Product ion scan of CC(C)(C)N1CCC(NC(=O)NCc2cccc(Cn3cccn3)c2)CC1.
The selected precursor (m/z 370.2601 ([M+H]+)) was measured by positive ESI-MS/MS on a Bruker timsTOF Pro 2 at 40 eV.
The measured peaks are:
ion at 82.0658, 16; ion at 84.0813, 100; ion at 101.1078, 54; ion at 120.0813, 16; ion at 127.0870, 69; ion at 146.0603, 13; ion at 157.1707, 5; ion at 163.0868, 13; ion at 171.0920, 57; ion at 188.1184, 13; ion at 214.0980, 5
Collision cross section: 185.8
